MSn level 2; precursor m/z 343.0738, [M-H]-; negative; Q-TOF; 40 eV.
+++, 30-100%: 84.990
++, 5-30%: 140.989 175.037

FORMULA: C15H15F3N2O2S
SMILES: CCC(NC(=O)Cc1cccc(OC(F)(F)F)c1)c1nccs1
NAME: N-[1-(1,3-thiazol-2-yl)propyl]-2-[3-(trifluoromethoxy)phenyl]acetamide
